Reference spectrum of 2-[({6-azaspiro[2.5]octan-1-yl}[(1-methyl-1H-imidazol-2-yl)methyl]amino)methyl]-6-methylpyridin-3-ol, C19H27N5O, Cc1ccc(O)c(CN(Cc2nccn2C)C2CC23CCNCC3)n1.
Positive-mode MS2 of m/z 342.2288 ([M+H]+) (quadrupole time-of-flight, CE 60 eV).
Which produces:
          m/z    Intensität     Zuordnung
      122.061            25       C7H8NO+
      110.097             8       C7H12N+
      108.082            16       C7H10N+
       96.081             6       C6H10N+
       95.061           100       C5H7N2+
       94.066            12        C6H8N+
       91.055             5         C7H7+
       83.061             6       C4H7N2+
Collision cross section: 177.5
